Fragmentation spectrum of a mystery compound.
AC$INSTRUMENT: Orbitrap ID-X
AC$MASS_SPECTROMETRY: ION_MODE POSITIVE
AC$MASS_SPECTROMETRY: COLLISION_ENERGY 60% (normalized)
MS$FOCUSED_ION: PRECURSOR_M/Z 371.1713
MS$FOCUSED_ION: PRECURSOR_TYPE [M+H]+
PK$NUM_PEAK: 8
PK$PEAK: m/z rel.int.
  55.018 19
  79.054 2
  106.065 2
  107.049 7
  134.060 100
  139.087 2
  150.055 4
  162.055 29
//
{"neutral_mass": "370.1641", "formula": "C19H22N4O4", "smiles": "c12ccccc1N(CCC(=O)N1CCCC(c3nc(C)no3)C1)C(=O)CO2"}
